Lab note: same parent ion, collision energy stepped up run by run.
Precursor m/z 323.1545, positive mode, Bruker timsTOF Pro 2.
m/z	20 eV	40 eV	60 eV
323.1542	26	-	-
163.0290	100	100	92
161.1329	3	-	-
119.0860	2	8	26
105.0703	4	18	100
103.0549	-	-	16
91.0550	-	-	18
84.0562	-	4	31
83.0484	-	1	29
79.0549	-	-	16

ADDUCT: [M+H]+
FRAGMENTS: 105.0703 C8H9+; 103.0549 C8H7+; 91.0550 C7H7+; 84.0562 C3H6N3+; 79.0549 C6H7+
FORMULA: C15H22N4O2S
SMILES: Cc1ccccc1C(NS(=O)(=O)c1cnnn1C)C(C)(C)C
NAME: N-[2,2-dimethyl-1-(2-methylphenyl)propyl]-1-methyl-1H-1,2,3-triazole-5-sulfonamide
